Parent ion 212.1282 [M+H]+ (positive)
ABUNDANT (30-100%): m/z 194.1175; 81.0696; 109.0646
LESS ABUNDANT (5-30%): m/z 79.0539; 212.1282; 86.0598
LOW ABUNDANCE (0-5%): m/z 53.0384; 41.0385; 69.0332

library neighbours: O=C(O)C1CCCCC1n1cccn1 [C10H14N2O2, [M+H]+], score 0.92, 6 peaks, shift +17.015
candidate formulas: C11H17NO3 (+0.4 ppm), C9H19F2NS (+1.4 ppm), C6H18ClN5O (+4.4 ppm)
formula: C11H17NO3
precursor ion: C11H18NO3+
fragments: 194.1175 C11H16NO2+; 109.0646 C7H9O+; 86.0598 C4H8NO+; 81.0696 C6H9+; 79.0539 C6H7+; 53.0384 C4H5+
neutral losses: H2O (water) to 194.1175
rdbe: 4
groups: carboxylic acid, lactam
smiles: N1(C2CCCCC2C(=O)O)CCCC1=O
instrument: Orbitrap ID-X
collision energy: NCE 15/20/60 merged
